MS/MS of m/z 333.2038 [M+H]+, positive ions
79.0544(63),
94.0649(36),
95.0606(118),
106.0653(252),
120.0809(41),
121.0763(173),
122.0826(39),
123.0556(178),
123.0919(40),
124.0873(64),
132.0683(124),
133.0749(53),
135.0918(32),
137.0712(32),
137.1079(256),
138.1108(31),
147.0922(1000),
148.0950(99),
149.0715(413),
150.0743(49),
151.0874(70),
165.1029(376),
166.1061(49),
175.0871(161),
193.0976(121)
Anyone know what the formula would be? C16H24N6O2
Fragment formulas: 165.1029 C9H13N2O+; 149.0715 C8H9N2O+; 147.0922 C9H11N2+; 137.1079 C8H13N2+; 106.0653 C7H8N+
Neutral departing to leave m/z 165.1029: C7H12N4O
Identify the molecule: N-[1-(5-ethyl-1H-1,2,4-triazol-3-yl)ethyl]-1-methyl-3-(oxan-4-yl)-1H-pyrazole-4-carboxamide
Q: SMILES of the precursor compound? c1(C(C)NC(=O)c2cn(C)nc2C2CCOCC2)n[nH]c(CC)n1
Instrument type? Bruker timsTOF Pro 2
CE: 40 eV
Collision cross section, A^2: 184.0
